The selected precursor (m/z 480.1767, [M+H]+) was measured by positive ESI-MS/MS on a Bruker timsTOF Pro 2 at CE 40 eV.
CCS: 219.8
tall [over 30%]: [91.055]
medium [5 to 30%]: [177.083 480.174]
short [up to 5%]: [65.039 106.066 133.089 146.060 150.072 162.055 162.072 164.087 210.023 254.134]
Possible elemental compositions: C22H26FN3O8 (-2.0 ppm), C26H26FN3O3S (+3.2 ppm), C28H27F2NO2S (-7.6 ppm); 269 CHNOPSFCl formulas within 10 ppm. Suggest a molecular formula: C26H26FN3O3S. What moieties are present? lactam, tertiary amine, sulfonamide, benzene ring, pyrrolidine, aryl fluoride. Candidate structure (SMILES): O=C1CCc2cc(S(=O)(=O)NC3CN(Cc4ccccc4)CC3c3ccc(F)cc3)ccc2N1.
